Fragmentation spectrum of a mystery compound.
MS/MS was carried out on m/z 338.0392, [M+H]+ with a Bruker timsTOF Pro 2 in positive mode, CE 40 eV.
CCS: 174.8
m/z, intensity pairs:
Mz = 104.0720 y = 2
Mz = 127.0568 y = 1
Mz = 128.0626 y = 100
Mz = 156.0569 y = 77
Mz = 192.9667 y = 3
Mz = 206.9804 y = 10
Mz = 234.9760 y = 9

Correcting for [M+H]+, the parent compound comes out at 338.0392 - 1.0073 = 337.0319 Da.
Elemental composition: C15H16BrNO3, +1.7 ppm, RDBE 8.
Reading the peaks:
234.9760 C11H8BrO+, loss of C4H9NO2
206.9804 C10H8Br+, loss of C5H9NO3
192.9667 C9H6Br+, loss of C6H11NO3
156.0569 C11H8O+, loss of C4H9BrNO2
128.0626 C10H8+, loss of C5H9BrNO3
Parts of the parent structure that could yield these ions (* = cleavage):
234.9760 *C(=O)C1C2Cc3ccc(Br)cc3C21
206.9804 *C1C2Cc3ccc(Br)cc3C12
192.9667 *C1Cc2ccc(Br)cc2C1*
156.0569 *C(=O)C1C2Cc3ccc(*)cc3C21
Our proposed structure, CC(C(=O)O)N(C)C(=O)C1C2Cc3ccc(Br)cc3C21, matches the formula C15H16BrNO3.
Stereochemistry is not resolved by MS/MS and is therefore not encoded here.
